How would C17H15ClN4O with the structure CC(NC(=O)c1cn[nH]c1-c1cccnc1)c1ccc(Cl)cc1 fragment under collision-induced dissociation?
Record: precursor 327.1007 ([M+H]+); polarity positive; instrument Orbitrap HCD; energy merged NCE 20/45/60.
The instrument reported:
STRONG [>30%] | 103.0539	139.0308	172.0504	189.0771	327.1003
MEDIUM [5-30%] | 91.0539	116.0492	117.0570	118.0649	134.0598	146.0711	174.0662
WEAK [<5%] | 89.0381	105.0444	145.0633	187.0613
